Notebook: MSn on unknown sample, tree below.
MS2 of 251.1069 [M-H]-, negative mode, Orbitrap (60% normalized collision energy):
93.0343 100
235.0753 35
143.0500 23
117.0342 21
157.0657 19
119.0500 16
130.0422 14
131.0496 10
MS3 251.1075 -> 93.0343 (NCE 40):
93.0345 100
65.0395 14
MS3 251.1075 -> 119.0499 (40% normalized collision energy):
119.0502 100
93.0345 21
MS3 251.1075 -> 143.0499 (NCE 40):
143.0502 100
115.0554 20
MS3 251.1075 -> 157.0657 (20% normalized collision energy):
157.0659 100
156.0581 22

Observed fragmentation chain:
C17H15O2- -(C11H10O)-> C6H5O-
C17H15O2- -(C9H8O)-> C8H7O-
C17H15O2- -(C6H6O)-> C11H9O-
Which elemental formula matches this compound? C17H16O2
Write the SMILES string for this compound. c1(C(C=C)C=Cc2ccc(O)cc2)ccc(O)cc1
Identify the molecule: (-)-nyasol
From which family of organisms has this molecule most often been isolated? Asparagaceae
